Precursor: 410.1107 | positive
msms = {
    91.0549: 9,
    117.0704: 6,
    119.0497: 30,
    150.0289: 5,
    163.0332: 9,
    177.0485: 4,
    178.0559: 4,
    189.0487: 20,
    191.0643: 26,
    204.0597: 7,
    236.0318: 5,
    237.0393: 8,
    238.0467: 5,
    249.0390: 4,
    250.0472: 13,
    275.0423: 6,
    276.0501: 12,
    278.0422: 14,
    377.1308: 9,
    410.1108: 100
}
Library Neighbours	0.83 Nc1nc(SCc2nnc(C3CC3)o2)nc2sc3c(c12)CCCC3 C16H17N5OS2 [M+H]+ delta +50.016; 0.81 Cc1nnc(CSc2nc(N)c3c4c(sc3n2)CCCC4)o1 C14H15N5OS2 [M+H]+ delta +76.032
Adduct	[M+H]+
Formula	C20H19N5OS2
Groups	thioether; benzene ring; thiophene; pyrimidine
Smiles	Cc1ccc(-c2nnc(CSc3nc(N)c4c5c(sc4n3)CCCC5)o2)cc1
Instrument	Bruker timsTOF Pro 2
Collision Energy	stepped 20/40/60 eV
Ccs	202.0
